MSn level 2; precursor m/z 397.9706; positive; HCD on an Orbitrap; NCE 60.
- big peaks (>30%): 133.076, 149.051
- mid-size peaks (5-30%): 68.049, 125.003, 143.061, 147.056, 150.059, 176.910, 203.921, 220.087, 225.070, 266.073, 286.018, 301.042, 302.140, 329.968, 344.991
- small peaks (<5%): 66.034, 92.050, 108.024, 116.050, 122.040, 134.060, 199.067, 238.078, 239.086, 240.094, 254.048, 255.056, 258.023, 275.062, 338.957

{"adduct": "[M+H]+", "neutral_mass": "396.9629", "precursor_ion": "C15H11BrClFN3O2+", "fragments": "301.042 C15H9ClFN3O+, 286.018 C14H6ClFN3O+, 203.921 C6H4BrClN+, 149.051 C8H6FN2+, 133.076 C8H9N2+", "formula": "C15H10BrClFN3O2", "rdbe": "11", "class": "Benzene and substituted derivatives / Benzoic acids and derivatives", "groups": "carboxylic acid, aniline nitrogen, benzene ring, imidazole, aryl fluoride, aryl chloride, aryl bromide", "smiles": "Cn1cnc2c(F)c(Nc3ccc(Br)cc3Cl)c(C(=O)O)cc21"}
